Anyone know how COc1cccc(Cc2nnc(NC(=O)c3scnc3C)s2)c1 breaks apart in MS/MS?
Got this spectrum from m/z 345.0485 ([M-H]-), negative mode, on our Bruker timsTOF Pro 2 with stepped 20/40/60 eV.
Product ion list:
mass/charge	Relative %	Ion
70.997	16
98.008	21	C4H4NS-
166.008	81
345.049	100	C15H13N4O2S2-
